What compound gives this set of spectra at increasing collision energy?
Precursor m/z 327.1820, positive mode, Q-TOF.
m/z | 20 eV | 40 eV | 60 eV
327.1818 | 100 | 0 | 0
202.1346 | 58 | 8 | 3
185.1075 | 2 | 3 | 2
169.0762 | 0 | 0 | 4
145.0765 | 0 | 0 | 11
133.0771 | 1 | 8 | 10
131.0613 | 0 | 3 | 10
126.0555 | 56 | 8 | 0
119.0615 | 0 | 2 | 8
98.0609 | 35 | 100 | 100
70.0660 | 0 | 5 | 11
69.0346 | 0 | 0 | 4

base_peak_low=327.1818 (C18H23N4O2+); base_peak_high=98.0609 (C5H8NO+)
1. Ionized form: [M+H]+
2. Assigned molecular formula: C18H22N4O2
3. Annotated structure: O=C1CCCN1CC(=O)N1CCCC(c2c[nH]c3ncccc23)C1
